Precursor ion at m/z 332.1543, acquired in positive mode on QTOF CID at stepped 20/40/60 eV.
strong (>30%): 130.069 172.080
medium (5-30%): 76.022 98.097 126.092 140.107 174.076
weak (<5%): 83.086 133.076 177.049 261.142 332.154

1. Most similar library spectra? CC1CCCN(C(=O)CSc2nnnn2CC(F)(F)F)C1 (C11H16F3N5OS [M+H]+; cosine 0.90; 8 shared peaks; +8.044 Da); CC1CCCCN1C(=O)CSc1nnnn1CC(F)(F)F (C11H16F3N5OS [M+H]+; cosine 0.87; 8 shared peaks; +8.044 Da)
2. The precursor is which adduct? [M+H]+
3. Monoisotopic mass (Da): 331.1467
4. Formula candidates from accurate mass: C16H21N5OS (+1.0 ppm), C13H22FN5O2S (-2.4 ppm), C12H27ClFN3O2S (-7.9 ppm); 43 CHNOPSFCl formulas within 10 ppm
5. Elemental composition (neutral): C16H21N5OS
6. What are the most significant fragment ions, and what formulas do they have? 172.080 C8H14NOS+, 130.069 C6H12NS+, 126.092 C7H12NO+, 98.097 C6H12N+, 76.022 C2H6NS+
7. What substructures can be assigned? amide; thioether; benzene ring
8. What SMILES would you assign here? Cc1cccc(-n2nnnc2SCC(=O)N2CCCCCC2)c1
